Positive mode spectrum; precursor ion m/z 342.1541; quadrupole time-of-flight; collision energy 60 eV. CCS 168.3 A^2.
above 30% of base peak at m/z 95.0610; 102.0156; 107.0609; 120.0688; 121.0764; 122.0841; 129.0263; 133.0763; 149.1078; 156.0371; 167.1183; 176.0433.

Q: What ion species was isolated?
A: [M+H]+
Q: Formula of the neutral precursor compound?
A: C15H18F3N5O
Q: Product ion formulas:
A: 176.0433 C6H5F3N3+; 167.1183 C9H15N2O+; 149.1078 C9H13N2+; 121.0764 C7H9N2+; 107.0609 C6H7N2+
Q: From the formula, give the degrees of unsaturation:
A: 8
Q: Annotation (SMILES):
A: FC(F)(F)c1ccnc(NCC2CCCOC2c2nccn2C)n1
